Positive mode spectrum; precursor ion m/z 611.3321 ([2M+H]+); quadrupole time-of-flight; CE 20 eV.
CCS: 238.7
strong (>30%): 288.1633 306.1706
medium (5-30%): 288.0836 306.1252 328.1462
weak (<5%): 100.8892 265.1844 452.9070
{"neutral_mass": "305.1627", "formula": "C17H23NO4", "smiles": "CCC(CNC(=O)C1CCCCO1)(C(=O)O)c1ccccc1"}
